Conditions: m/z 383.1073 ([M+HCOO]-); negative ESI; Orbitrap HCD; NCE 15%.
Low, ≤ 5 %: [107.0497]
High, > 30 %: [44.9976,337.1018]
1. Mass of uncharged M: 338.1089
2. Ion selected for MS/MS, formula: C20H19N2O4S-
3. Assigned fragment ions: 337.1018 C19H17N2O2S-, 107.0497 C7H7O-
4. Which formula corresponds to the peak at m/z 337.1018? C19H17N2O2S-
5. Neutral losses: CH2O2 (formic acid from the adduct) to 337.1018
6. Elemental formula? C19H18N2O2S
7. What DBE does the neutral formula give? 12
8. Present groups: amide, benzene ring, pyridine, thiophene
9. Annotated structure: Cc1ccccc1OCC(=O)NCc1cncc(-c2ccsc2)c1
